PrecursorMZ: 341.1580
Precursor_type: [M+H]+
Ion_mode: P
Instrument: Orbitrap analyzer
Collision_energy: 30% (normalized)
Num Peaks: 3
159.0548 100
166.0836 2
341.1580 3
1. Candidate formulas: C15H30Cl2N2S (+0.1 ppm), C16H19F3N4O (-1.1 ppm), C9H16F4N10 (+3.4 ppm), C11H17FN10O2 (-3.7 ppm); 26 CHNOPSFCl formulas within 5 ppm
2. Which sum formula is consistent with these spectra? C16H19F3N4O
3. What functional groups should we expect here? amide, tertiary amine, benzene ring, piperidine, imidazole, trifluoromethyl
4. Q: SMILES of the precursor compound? Cn1cnc2cc(C(=O)NC3CCN(CC(F)(F)F)CC3)ccc21
